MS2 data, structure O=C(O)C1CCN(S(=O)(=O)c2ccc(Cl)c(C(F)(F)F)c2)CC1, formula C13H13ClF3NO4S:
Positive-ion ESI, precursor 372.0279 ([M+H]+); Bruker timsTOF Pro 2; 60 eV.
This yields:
82.0650=8 (C5H8N+);143.0107=2;144.0180=6 (C7H3F3+);178.9876=100 (C7H3ClF3+);206.9938=7
Ion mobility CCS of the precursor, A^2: 172.1
